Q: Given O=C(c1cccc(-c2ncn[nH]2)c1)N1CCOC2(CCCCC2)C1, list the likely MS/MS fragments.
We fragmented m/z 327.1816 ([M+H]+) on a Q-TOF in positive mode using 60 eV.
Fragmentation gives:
67.055 4
89.039 3
90.035 19
95.086 6
102.035 5
116.050 2
117.046 38
144.057 100
158.072 2
172.051 17
